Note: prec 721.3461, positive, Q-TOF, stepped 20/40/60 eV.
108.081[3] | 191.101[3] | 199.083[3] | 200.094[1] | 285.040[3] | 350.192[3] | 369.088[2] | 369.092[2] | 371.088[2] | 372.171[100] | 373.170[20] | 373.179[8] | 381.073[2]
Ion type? [2M+Na]+. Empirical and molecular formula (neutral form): C21H23N3O2. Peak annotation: 108.081 C7H10N+. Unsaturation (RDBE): 12. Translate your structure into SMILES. N#CCc1ccc(NC(=O)CC2CN(Cc3ccccc3)CCO2)cc1.
